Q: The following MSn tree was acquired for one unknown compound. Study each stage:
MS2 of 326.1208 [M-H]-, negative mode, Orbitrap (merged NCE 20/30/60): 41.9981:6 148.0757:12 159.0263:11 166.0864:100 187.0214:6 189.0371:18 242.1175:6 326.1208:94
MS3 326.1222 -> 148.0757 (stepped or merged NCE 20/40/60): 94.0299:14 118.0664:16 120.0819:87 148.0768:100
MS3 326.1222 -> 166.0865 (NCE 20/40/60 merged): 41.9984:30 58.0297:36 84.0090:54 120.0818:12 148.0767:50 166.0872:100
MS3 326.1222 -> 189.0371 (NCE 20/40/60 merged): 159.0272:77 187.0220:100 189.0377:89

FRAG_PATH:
C19H20NO2S- -(C10H10OS)-> C9H10NO-
C19H20NO2S- -(C10H8S)-> C9H12NO2-
C19H20NO2S- -(C8H11NO)-> C11H9OS-
Question: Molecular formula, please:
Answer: C19H21NO2S
Question: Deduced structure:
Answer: O=C(NCC(O)c1ccc(-c2cccs2)cc1)C1CC=CCC1
